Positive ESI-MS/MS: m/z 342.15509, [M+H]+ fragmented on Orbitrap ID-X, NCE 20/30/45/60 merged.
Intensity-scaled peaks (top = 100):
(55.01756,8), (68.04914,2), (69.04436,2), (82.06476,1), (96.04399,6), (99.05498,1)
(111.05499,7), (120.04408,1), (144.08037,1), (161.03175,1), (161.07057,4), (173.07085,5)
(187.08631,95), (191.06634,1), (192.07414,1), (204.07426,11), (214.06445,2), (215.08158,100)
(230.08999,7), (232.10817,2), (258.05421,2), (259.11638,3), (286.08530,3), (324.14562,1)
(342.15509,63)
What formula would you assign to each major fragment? 215.08158 C12H11N2O2+, 187.08631 C11H11N2O+, 173.07085 C10H9N2O+, 161.07057 C9H9N2O+, 111.05499 C5H7N2O+, 96.04399 C5H6NO+, 55.01756 C3H3O+. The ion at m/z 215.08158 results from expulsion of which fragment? C5H9N3O. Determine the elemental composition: C17H19N5O3. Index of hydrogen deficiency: 11. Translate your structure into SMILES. o1nc(C)nc1CCNC(=O)CCCc1nc(=O)c2ccccc2[nH]1.
